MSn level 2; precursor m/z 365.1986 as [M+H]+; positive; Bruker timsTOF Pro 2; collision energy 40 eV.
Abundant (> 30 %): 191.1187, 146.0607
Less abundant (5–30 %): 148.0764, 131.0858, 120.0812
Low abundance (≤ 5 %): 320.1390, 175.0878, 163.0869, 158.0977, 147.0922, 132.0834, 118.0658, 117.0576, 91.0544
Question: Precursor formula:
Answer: C21H25N4O2+
Question: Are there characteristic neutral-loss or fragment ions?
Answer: 91.0544 = benzyl/tropylium
Question: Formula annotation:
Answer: C21H24N4O2
Question: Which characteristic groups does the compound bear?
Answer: amide, aniline nitrogen, benzene ring
Question: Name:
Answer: N-ethyl-4-({[3-(4-ethylphenyl)-1,2,4-oxadiazol-5-yl]methyl}amino)-3-methylbenzamide
Question: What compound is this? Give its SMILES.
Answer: CCNC(=O)c1ccc(NCc2nc(-c3ccc(CC)cc3)no2)c(C)c1
